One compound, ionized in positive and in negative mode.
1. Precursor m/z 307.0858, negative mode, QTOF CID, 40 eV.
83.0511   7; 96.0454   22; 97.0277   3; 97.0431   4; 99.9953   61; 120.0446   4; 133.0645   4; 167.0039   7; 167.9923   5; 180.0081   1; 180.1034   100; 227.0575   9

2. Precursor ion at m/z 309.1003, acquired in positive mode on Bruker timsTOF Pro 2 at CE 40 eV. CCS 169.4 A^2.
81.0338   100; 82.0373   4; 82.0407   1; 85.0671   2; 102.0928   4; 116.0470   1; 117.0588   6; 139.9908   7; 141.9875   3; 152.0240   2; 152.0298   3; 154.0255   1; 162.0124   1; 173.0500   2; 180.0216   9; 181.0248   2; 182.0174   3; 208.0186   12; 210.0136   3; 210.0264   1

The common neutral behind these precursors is 308.0931 from 307.0858 as [M-H]-, 308.0930 from 309.1003 as [M+H]+.
{"formula": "C15H17ClN2O3", "fragments": "from the [M-H]- precursor, 227.0575 C10H12ClN2O2-, 180.1034 C10H14NO2-, 99.9953 C4H3ClN-, 96.0454 C5H6NO-, 83.0511 C5H7O-", "smiles": "O=C(c1cc(Cl)c[nH]1)N(Cc1ccco1)CC1CCCO1"}
